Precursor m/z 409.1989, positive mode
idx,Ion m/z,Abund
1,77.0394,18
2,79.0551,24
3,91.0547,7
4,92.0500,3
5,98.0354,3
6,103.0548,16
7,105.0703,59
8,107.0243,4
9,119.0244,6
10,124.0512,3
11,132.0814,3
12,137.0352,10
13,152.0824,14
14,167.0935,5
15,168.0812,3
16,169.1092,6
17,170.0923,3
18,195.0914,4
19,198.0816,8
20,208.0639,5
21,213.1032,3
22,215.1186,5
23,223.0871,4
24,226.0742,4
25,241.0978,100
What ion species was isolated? [M+H]+. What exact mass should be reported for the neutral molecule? 408.1910. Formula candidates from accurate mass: C23H27F3O3 (+1.0 ppm), C21H24N6O3 (+1.6 ppm), C20H37ClO2S2 (-1.8 ppm), C11H22F6N10 (-4.1 ppm), C15H32ClF3N4OS (-5.2 ppm); 113 CHNOPSFCl formulas within 10 ppm. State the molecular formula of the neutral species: C21H24N6O3. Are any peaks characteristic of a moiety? 77.0394 = phenyl. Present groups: urea; benzene ring; pyridine; piperidine. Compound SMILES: Cc1ccc(Oc2ccc(NC(=O)N3CCC(c4nc(=O)[nH][nH]4)CC3)cn2)cc1C. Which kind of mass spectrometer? Bruker timsTOF Pro 2. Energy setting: 60 eV. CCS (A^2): 198.4.
